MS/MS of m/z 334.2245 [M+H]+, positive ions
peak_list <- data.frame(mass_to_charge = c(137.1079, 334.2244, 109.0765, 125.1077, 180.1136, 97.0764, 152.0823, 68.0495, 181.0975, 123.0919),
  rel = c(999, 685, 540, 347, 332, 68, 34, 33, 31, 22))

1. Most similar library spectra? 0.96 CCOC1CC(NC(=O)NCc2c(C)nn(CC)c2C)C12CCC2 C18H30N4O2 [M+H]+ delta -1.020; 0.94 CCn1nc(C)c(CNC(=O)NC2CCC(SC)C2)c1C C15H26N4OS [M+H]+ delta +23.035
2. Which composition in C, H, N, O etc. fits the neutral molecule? C17H27N5O2
3. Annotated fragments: 137.1079 C8H13N2+, 125.1077 C7H13N2+, 109.0765 C6H9N2+
4. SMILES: CCc1noc(CC)c1CNC(=O)NCc1c(C)nn(CC)c1C
5. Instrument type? Bruker timsTOF Pro 2
6. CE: stepped 20/40/60 eV
7. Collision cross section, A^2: 175.0
